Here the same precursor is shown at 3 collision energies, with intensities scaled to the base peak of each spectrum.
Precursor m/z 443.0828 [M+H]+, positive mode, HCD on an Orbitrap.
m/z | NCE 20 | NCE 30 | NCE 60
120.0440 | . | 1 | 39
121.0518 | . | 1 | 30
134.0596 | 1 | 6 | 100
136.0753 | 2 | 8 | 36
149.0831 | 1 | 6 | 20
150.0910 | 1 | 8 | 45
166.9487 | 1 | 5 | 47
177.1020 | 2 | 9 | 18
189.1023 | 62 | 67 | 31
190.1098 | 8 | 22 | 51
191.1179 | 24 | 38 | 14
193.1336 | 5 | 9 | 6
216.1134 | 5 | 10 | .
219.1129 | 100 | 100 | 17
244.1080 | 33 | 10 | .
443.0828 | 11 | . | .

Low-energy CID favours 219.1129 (C12H15N2O2+), whereas high-energy CID favours 134.0596 (C8H8NO+).
- Interpreted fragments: 219.1129 C12H15N2O2+, 191.1179 C11H15N2O+, 189.1023 C11H13N2O+, 177.1020 C10H13N2O+, 150.0910 C9H12NO+, 136.0753 C8H10NO+, 134.0596 C8H8NO+, 120.0440 C7H6NO+
- Composition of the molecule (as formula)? C19H19BrN6O2
- In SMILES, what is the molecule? c1ccc(OC)c(N2CCN(C(=O)c3nnn(-c4ccc(Br)cc4)n3)CC2)c1
